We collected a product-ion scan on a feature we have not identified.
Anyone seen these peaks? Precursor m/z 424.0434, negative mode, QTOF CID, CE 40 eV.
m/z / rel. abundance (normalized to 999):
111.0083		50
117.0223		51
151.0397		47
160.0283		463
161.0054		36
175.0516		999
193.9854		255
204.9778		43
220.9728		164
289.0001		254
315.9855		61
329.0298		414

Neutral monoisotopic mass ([M-H]-): 424.0434 + 1.0073 = 425.0507 Da
Filtering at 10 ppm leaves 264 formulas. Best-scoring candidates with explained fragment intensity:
C16H12FN3O10 0.0 ppm, 100%
C12H8F5N7O5 -0.1 ppm, 100%
C20H15N3O4S2 +0.7 ppm, 100%
Candidates C20H15N3O4S2 and C16H12FN3O10 share identical fragment coverage; final call C20H15N3O4S2 (+0.7 ppm, RDBE 15).
The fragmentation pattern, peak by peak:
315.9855 C13H6N3O3S2-, loss of C7H8O
193.9854 C7H4N3S2-, loss of C13H10O4
117.0223 C7H3NO-, loss of C13H11N2O3S2
Confirmed: COc1ccc(C(=O)Nc2nc(-c3cccs3)c(NC(=O)c3ccco3)s2)cc1 (C20H15N3O4S2).
